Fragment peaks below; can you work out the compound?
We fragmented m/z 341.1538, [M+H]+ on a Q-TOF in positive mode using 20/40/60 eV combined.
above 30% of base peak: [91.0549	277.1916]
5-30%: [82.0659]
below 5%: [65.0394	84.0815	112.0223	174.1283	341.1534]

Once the [M+H]+ adduct is accounted for, M = 341.1538 - 1.0073 = 340.1465 Da.
10 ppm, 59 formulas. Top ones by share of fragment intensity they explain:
C13H25FN2O5S -0.9 ppm, 97%
C17H20N6S -1.4 ppm, 78%
C16H24N2O4S +2.5 ppm, 100%
C10H25N6O3PS +5.5 ppm, 100%
Tied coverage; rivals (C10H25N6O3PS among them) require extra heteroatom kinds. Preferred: C16H24N2O4S, +2.5 ppm, RDBE 6.
Diagnostic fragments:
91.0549 C7H7+, loss of C9H18N2O4S; benzyl/tropylium
82.0659 C5H8N+, loss of C11H17NO4S
We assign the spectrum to 2-methoxy-N-(1-phenylmethanesulfonylpiperidin-4-yl)propanamide, formula C16H24N2O4S, SMILES S(=O)(=O)(Cc1ccccc1)N1CCC(NC(=O)C(C)OC)CC1.
